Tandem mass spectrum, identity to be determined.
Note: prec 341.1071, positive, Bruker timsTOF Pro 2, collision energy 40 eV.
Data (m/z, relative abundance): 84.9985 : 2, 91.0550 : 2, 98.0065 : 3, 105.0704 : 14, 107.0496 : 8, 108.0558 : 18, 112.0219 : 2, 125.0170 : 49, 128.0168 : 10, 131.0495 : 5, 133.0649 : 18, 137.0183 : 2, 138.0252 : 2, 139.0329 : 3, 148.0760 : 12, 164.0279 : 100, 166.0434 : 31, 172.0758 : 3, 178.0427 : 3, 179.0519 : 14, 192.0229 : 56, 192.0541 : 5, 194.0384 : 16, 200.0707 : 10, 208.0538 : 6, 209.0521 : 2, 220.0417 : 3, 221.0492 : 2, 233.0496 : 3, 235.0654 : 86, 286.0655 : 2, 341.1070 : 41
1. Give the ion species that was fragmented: [M+H]+
2. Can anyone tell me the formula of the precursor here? C17H17N4O2S+
3. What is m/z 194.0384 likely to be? C8H8N3OS+
4. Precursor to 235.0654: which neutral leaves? C7H6O
5. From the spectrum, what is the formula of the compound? C17H16N4O2S
6. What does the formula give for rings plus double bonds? 12
7. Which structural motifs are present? amide; benzene ring; pyrazole; thiazole
8. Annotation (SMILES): Cn1cc(-c2ncc(C(=O)N3CCOc4ccccc4C3)s2)cn1
